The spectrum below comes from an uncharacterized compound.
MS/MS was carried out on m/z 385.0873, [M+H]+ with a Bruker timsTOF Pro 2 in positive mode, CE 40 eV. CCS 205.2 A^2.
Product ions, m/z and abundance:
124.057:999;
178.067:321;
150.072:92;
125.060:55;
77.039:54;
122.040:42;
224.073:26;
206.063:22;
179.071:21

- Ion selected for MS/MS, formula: C16H18FN2O6S+
- The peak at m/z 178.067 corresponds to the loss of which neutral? C6H9NO5S
- Give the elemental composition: C16H17FN2O6S
- What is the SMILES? S1(=O)(=O)CCN(C(=O)C2CC(=O)N(c3ccccc3F)C2)C(C(=O)O)C1
